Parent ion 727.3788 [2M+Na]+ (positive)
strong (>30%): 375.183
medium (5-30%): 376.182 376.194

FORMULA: C17H28N4O2S
RDBE: 6
SMILES: CC(C)c1ccnc(N2CCN(S(=O)(=O)CC3CCCC3)CC2)n1
NAME: 2-(4-cyclopentylmethanesulfonylpiperazin-1-yl)-4-(propan-2-yl)pyrimidine
INSTRUMENT: Bruker timsTOF Pro 2
COLLISION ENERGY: stepped 20/40/60 eV
CCS: 276.4
